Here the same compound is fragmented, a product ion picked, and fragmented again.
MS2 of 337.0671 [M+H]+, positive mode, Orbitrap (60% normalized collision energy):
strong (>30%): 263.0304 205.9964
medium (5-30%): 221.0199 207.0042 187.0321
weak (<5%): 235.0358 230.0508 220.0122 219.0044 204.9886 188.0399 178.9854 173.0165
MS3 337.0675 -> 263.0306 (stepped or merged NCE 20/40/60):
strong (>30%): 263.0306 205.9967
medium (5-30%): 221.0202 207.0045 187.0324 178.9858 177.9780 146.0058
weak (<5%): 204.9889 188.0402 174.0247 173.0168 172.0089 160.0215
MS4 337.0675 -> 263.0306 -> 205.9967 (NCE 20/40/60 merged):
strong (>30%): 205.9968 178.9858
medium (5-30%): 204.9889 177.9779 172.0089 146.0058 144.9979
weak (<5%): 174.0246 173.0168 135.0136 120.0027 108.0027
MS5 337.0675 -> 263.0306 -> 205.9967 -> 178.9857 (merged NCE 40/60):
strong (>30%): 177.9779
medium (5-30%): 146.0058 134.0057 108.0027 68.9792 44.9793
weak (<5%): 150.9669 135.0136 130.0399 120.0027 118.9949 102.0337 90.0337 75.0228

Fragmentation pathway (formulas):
C15H17N2O3S2+ -(C3H6O2)-> C12H11N2OS2+ -(C3H5O)-> C9H6N2S2+ -(CHN)-> C8H5NS2+
Formula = C15H16N2O3S2
Smiles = O=C(OCC)C1CCc2sc3ncnc(SCC(C)=O)c3c21
Name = ethyl 4-[(2-oxopropyl)sulfanyl]-6,7-dihydro-5H-cyclopenta[4,5]thieno[2,3-d]pyrimidine-5-carboxylate
